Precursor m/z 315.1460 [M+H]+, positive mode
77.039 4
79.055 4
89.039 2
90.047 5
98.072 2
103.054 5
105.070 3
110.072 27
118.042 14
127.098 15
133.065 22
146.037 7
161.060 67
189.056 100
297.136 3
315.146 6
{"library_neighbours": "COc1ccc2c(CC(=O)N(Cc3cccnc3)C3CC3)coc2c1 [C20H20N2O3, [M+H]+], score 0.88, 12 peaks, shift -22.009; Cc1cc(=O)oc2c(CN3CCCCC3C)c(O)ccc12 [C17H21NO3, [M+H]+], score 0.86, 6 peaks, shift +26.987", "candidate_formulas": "C15H26Cl2F2 (+2.4 ppm), C16H18N4O3 (+2.7 ppm), C14H20F2N4S (+3.3 ppm); 40 CHNOPSFCl formulas within 10 ppm", "formula": "C16H18N4O3", "fragments": "189.056 C11H9O3+; 161.060 C10H9O2+; 133.065 C9H9O+; 127.098 C5H11N4+; 110.072 C5H8N3+", "smiles": "CCc1nc(CNC(=O)Cc2coc3cc(OC)ccc23)n[nH]1", "instrument": "Bruker timsTOF Pro 2", "collision_energy": "20/40/60 eV combined", "ccs": "176.2"}
